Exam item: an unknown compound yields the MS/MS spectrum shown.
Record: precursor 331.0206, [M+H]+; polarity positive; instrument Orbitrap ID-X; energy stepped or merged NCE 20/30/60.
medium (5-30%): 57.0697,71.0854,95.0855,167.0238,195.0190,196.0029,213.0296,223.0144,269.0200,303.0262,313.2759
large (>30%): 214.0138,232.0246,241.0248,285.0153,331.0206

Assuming [M+H]+, what neutral mass results? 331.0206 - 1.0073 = 330.0133 Da.
Got 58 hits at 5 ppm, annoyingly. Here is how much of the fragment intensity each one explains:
C9H9F3N2O6S -0.1 ppm, 86%
C7H11F5N2O3S2 +0.6 ppm, 85%
C7H3F5N6O4 -0.8 ppm, 91%
C8H7F4N4O4P -2.4 ppm, 91%
C14H6N2O8 +2.8 ppm, 91%
Rather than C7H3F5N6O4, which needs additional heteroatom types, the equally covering C14H6N2O8 is selected (+2.8 ppm, RDBE 13).
Main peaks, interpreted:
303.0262 C13H7N2O7+, loss of carbon monoxide (CO)
285.0153 C13H5N2O6+, loss of formic acid (or H2O + CO) (CH2O2)
269.0200 C13H5N2O5+, loss of CH2O3
241.0248 C12H5N2O4+, loss of C2H2O4
223.0144 C12H3N2O3+, loss of C2H4O5
214.0138 C11H4NO4+, loss of C3H3NO4
213.0296 C11H5N2O3+, loss of C3H2O5
195.0190 C11H3N2O2+, loss of C3H4O6
NP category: Alkaloids > Nicotinic acid alkaloids
Taxonomic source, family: Theonellidae
Which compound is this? pyrroloquinoline quinone, C14H6N2O8, SMILES O=C(O)c1cc(C(=O)O)c2c(n1)C(=O)C(=O)c1cc(C(=O)O)[nH]c1-2.
